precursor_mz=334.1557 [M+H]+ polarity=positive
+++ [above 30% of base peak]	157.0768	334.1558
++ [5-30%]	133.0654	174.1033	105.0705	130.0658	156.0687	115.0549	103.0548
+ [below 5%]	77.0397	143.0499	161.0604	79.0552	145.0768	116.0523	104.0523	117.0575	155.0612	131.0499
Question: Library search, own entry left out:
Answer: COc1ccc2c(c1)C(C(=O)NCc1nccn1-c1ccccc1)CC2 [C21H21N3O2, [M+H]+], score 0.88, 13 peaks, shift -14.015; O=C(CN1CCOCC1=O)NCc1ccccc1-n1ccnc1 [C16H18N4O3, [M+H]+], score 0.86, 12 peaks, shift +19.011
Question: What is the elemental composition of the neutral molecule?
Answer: C20H19N3O2
Question: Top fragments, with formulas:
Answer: 174.1033 C10H12N3+, 157.0768 C10H9N2+, 156.0687 C10H8N2+, 133.0654 C9H9O+, 130.0658 C9H8N+, 115.0549 C9H7+, 105.0705 C8H9+, 103.0548 C8H7+
Question: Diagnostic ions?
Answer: 77.0397 = phenyl
Question: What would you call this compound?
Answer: (1S,2S)-2-(3-hydroxyphenyl)-N-[(1-phenyl-1H-imidazol-2-yl)methyl]cyclopropane-1-carboxamide
Question: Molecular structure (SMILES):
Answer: Oc1cccc(C2CC2C(=O)NCc2nccn2-c2ccccc2)c1
Question: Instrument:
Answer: Bruker timsTOF Pro 2
Question: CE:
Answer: 20/40/60 eV combined
Question: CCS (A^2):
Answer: 189.0
